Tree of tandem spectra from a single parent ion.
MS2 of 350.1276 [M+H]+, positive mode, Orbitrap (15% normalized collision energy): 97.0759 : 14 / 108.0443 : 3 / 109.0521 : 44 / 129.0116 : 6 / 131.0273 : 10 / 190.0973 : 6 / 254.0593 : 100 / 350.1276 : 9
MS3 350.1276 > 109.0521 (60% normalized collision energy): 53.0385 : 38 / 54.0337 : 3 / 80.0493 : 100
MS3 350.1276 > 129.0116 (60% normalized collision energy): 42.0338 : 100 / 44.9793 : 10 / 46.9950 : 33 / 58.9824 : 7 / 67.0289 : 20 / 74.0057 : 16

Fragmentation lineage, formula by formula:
C15H20N5O3S+ -(C9H13N4O2S)-> C6H7NO+
C15H20N5O3S+ -(C11H15N3O2)-> C4H5N2OS+
formula	C15H19N5O3S
smiles	Cc1cc(C)nn1C(CNS(=O)(=O)c1cn(C)cn1)c1ccco1
